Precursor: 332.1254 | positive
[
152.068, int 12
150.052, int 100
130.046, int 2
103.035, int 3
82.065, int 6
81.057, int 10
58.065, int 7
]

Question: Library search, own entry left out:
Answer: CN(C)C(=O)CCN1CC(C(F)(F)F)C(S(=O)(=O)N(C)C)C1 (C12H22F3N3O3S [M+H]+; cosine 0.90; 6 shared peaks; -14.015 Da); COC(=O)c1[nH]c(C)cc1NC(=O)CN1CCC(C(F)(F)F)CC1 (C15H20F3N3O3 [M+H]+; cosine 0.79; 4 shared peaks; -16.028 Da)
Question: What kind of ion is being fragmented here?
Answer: [M+H]+
Question: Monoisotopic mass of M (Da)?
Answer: 331.1177
Question: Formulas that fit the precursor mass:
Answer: C17H13N7O (-0.1 ppm), C11H20F3N3O3S (+1.1 ppm), C15H22ClNO5 (-1.6 ppm), C14H14FN7O2 (-3.6 ppm); 27 CHNOPSFCl formulas within 5 ppm
Question: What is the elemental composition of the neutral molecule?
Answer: C11H20F3N3O3S
Question: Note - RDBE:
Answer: 2
Question: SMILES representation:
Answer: CCNC(=O)CN1CC(C(F)(F)F)C(S(=O)(=O)N(C)C)C1
Question: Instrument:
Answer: Orbitrap ID-X
Question: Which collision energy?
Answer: NCE 60
